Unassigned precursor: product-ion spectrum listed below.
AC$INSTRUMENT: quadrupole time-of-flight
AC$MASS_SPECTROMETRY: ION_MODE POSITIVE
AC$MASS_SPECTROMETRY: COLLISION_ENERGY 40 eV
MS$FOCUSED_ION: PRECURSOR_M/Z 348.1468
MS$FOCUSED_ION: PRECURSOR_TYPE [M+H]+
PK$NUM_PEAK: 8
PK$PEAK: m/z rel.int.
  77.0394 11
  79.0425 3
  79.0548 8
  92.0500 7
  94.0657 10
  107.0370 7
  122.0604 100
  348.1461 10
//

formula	C19H17N5O2
smiles	COc1cccc(Cn2cnc3c(cnn3-c3ccccc3C)c2=O)n1
name	5-[(6-methoxypyridin-2-yl)methyl]-1-(2-methylphenyl)-1H,4H,5H-pyrazolo[3,4-d]pyrimidin-4-one
